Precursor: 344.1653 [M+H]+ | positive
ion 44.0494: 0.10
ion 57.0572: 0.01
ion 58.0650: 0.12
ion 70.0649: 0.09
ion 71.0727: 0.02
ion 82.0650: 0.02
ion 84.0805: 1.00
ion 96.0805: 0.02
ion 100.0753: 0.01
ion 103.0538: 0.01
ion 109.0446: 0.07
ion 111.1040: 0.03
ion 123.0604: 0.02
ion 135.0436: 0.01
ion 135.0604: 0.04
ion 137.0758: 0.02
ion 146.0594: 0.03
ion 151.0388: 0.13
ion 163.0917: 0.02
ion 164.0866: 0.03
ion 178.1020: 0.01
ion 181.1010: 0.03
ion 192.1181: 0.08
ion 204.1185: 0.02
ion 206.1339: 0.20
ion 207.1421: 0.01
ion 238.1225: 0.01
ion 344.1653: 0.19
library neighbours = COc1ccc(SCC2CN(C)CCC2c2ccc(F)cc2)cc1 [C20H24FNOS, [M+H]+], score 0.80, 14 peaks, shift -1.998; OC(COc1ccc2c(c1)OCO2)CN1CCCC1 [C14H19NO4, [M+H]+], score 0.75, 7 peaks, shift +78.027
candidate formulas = C12H26FN3O5S (+0.9 ppm), C20H22FNO3 (-1.0 ppm), C14H30ClNO4S (-1.1 ppm), C13H19F2N7O2 (+3.5 ppm), C18H22ClN5 (+4.8 ppm); 25 CHNOPSFCl formulas within 5 ppm
formula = C20H22FNO3
precursor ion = C20H23FNO3+
fragments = 206.1339 C13H17FN+; 151.0388 C8H7O3+; 84.0805 C5H10N+; 58.0650 C3H8N+; 44.0494 C2H6N+
diagnostic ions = 109.0446 = fluorobenzyl; 84.0805 = tetrahydropyridinium (piperidine type)
name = N-Methylparoxetine
smiles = c1cc(OCC2CN(C)CCC2c2ccc(F)cc2)cc2c1OCO2
instrument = Orbitrap ID-X
collision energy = NCE 45
